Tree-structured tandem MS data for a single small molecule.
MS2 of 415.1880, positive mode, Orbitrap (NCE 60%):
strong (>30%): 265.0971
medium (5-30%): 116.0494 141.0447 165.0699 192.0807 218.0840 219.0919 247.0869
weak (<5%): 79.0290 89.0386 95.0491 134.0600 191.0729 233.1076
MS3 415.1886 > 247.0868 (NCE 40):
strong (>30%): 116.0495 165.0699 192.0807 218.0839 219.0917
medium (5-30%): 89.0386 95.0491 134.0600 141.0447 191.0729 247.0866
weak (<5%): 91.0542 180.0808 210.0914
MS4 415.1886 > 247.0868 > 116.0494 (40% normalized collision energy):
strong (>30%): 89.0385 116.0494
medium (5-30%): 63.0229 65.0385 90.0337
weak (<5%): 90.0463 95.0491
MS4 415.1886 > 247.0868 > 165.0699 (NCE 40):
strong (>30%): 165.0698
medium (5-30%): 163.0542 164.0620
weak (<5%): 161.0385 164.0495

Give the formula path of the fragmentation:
C23H23N6O2+ -(C7H12N4O)-> C16H11N2O+
Q: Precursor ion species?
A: [M+H]+
Q: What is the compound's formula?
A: C23H22N6O2
Q: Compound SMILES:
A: CN(C)C(=O)Cn1ccc(NC(=O)c2cc(-c3ccccc3)n(-c3ccccc3)n2)n1
